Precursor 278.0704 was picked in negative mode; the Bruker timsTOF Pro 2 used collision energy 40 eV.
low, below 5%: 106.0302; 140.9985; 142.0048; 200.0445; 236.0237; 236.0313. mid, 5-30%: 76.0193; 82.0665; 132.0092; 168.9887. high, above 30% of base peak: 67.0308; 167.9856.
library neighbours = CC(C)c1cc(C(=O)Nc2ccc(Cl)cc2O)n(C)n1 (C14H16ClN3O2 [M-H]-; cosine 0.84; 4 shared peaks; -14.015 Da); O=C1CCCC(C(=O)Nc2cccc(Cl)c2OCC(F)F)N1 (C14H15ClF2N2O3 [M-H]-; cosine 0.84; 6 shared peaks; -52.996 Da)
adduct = [M-H]-
neutral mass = 279.0775
formula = C13H14ClN3O2
smiles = c1cc(C(=O)Nc2ccc(O)c(Cl)c2)n(C(C)C)n1
